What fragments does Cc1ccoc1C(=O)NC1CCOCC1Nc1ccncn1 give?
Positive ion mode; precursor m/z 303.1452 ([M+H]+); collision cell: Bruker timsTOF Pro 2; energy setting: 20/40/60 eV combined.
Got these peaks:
{"mz": [81.045, 83.049, 95.061, 96.056, 108.056, 109.029, 122.072, 148.087, 150.067, 160.088, 178.098, 221.104, 285.135, 303.146],
 "intensity": [0.024, 0.083, 0.032, 0.199, 0.117, 0.527, 0.046, 0.053, 0.042, 0.033, 0.201, 0.049, 0.112, 1.000]}
